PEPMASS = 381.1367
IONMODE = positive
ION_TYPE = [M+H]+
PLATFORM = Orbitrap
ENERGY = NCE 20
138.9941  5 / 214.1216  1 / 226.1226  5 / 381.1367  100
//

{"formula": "C22H21ClN2O2", "fragments": "226.1226 C15H16NO+, 138.9941 C7H4ClO+", "groups": "amide; benzene ring; aryl chloride", "smiles": "O=C(c1ccc(Cl)cc1)N1CCC(=Cc2ccc(C3=NCCO3)cc2)CC1"}
